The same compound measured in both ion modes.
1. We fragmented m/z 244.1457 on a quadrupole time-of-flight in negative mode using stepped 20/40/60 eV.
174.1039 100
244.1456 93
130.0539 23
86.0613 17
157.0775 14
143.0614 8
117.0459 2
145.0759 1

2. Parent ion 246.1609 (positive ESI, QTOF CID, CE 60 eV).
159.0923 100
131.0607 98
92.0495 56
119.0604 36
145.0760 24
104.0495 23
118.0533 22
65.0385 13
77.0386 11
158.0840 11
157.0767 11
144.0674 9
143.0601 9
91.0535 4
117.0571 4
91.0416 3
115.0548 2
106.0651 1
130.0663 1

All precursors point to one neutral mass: 245.1530 from 244.1457 as [M-H]-; 245.1536 from 246.1609 as [M+H]+.
Q: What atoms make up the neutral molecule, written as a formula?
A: C14H19N3O
Q: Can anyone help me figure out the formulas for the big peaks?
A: from the [M-H]- precursor, 174.1039 C10H12N3-, 157.0775 C10H9N2-, 143.0614 C9H7N2-, 130.0539 C8H6N2-, 86.0613 C4H8NO-
Q: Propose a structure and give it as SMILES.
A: CC(C)C(=O)NCCCc1nc2ccccc2[nH]1
